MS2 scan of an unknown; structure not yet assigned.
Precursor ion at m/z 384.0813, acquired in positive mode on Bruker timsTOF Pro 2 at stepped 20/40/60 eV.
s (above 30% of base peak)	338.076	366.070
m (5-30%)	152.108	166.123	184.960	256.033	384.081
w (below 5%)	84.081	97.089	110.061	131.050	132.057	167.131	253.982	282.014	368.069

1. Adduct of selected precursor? [M+H]+
2. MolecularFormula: C17H22BrNO4
3. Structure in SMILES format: CC(CC(=O)O)CC(=O)N1CCC(Oc2cccc(Br)c2)CC1
